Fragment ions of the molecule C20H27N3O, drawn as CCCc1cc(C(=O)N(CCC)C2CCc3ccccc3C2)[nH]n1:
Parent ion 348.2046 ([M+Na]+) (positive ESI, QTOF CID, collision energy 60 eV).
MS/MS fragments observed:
79.044 (20%), 142.066 (38%) [C10H8N+], 182.095 (100%) [C11H13NNa+]
